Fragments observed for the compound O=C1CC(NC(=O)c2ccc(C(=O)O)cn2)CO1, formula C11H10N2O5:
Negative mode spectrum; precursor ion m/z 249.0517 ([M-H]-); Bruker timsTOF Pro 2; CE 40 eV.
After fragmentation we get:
- (145.041, 1.00)
- (121.040, 0.18)
- (117.045, 0.04)
- (161.072, 0.03)
- (119.026, 0.02)
Collision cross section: 173.2
